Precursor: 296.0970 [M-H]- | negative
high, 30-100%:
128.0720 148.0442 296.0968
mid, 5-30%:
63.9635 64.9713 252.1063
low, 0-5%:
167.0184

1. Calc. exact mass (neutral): 297.1035
2. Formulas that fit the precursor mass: C14H17ClFN3O (-0.5 ppm), C9H14F3N5O3 (-2.0 ppm), C14H19NO4S (+2.7 ppm), C15H12FN5O (+5.7 ppm), C11H23NO4S2 (-8.7 ppm); 29 CHNOPSFCl formulas within 10 ppm
3. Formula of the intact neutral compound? C14H19NO4S
4. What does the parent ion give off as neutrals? CO2 (carbon dioxide) to 252.1063
5. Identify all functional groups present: carboxylic acid, sulfonamide, benzene ring, piperidine
6. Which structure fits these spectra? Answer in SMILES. O=C(O)C1CCCN(S(=O)(=O)CCc2ccccc2)C1
7. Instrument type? Bruker timsTOF Pro 2
8. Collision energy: stepped 20/40/60 eV
9. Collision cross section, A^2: 166.2
